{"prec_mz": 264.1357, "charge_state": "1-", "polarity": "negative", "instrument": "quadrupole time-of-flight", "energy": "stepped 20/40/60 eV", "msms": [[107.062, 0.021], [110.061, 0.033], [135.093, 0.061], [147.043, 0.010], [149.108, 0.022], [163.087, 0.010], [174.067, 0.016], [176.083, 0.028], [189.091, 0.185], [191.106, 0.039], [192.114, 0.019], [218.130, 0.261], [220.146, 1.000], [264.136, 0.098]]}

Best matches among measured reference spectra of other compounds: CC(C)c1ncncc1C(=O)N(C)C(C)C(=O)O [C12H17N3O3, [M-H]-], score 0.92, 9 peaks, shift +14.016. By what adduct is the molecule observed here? [M-H]-. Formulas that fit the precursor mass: C13H19N3O3 (+1.3 ppm), C11H21F2N3S (+2.1 ppm), C12H24ClNO3 (-5.6 ppm); 10 CHNOPSFCl formulas within 10 ppm. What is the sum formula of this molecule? C13H19N3O3. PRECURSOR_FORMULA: C13H18N3O3-. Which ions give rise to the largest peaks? 220.146 C12H18N3O-, 218.130 C12H16N3O-, 135.093 C8H11N2-. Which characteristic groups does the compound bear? carboxylic acid, amide, pyrimidine. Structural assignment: CCN(CC(=O)O)C(=O)c1cnc(C)nc1C(C)C.
